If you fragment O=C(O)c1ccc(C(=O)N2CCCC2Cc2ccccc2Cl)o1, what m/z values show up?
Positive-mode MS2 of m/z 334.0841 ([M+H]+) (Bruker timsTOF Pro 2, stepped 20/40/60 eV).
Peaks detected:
productMz = np.array([89.0399, 95.0139, 115.0555, 125.0162, 129.0705, 139.0035, 144.0939, 156.0296, 168.0298, 179.0629, 208.0610, 334.0846])
relInt = np.array([2.9, 10.7, 2.0, 46.5, 3.4, 92.5, 2.1, 6.1, 14.3, 4.5, 6.5, 100.0])
assignment = ["C7H5+", "C5H3O2+", "C9H7+", "C7H6Cl+", "C10H9+", "C6H3O4+", "C11H12+", "C6H6NO4+", "C7H6NO4+", "C11H12Cl+", "C10H10NO4+", "C17H17ClNO4+"]
CCS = 171.4
